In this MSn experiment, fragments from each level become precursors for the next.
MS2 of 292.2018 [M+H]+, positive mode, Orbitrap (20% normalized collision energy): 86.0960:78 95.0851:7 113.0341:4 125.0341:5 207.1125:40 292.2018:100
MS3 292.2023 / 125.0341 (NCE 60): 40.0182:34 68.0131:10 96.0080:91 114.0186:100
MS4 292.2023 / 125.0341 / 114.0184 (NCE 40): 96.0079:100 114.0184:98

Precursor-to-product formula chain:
C16H26N3O2+, minus C11H21N gives C5H5N2O2+
Q: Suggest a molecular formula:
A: C16H25N3O2
Q: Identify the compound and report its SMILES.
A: N(CC1(N2CCCCC2)CCCCC1)C(=O)c1ccon1
